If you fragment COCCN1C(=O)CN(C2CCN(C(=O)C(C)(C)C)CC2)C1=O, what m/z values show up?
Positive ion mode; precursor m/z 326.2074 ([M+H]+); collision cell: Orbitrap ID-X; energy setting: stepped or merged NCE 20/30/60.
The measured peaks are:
strong (>30%): 57.0696
medium (5-30%): 84.0804 242.1500 326.2076
weak (<5%): 56.0492
